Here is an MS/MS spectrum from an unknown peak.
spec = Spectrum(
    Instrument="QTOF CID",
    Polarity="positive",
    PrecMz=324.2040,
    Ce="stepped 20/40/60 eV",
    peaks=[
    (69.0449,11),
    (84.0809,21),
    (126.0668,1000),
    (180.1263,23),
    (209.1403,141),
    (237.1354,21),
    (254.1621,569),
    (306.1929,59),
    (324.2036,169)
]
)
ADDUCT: [M+H]+
FORMULA: C15H25N5O3
SMILES: CC(C)C(=O)NC1CCCCN(Cc2nn(C)c(=O)n2C)C1=O
